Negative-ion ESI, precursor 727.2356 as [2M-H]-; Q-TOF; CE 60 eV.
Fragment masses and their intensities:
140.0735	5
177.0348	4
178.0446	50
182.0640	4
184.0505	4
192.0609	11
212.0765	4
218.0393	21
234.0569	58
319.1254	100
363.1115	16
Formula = C16H20N4O4S
Smiles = Cc1nc(-c2cnn(C)c2)sc1C(=O)N(CC(=O)O)C1CCOCC1
